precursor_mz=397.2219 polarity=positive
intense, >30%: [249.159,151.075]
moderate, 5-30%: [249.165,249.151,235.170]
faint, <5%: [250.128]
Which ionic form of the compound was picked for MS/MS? [M+Na]+. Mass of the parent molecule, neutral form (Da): 374.2318. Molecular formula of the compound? C20H30N4O3. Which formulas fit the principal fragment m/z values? 249.159 C14H21N2O2+, 151.075 C9H11O2+. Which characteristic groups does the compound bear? methoxy, tertiary amine, benzene ring, piperazine. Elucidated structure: CC(C)(C)c1nc(CN2CCN(Cc3ccc(OC)c(OC)c3)CC2)no1. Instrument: Bruker timsTOF Pro 2. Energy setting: 20 eV. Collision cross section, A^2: 195.5.
